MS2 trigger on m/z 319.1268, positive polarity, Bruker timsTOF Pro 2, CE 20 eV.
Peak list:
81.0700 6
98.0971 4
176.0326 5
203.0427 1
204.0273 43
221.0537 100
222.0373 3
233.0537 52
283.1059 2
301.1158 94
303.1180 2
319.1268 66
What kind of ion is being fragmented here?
[M+H]+
Observed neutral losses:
H2O (water) to 301.1158
What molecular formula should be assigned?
C14H17F3N2O3
Output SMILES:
O=C(NCC1CCCC1O)c1ncccc1OCC(F)(F)F
